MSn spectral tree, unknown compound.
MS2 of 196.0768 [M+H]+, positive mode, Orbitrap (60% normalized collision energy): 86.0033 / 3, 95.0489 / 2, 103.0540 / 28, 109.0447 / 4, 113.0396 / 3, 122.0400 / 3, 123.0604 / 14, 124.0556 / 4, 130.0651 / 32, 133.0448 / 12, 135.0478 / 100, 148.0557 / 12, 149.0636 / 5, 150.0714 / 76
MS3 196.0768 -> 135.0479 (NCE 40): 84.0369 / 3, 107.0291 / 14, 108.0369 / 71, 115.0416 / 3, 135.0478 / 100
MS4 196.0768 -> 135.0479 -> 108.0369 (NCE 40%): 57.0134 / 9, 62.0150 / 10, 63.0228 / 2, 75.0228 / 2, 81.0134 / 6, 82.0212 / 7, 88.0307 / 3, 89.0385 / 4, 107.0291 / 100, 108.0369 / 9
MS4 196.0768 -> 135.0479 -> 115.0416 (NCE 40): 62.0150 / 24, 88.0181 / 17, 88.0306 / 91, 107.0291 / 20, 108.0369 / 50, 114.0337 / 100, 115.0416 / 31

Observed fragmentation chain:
C10H11FNO2+ -(C2H5O2)-> C8H6FN+ -(CHN)-> C7H5F+
C10H11FNO2+ -(C2H5O2)-> C8H6FN+ -(FH)-> C8H5N+
Question: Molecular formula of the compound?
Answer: C10H10FNO2
Question: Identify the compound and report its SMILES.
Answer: O=C(O)C1CCNc2cc(F)ccc21
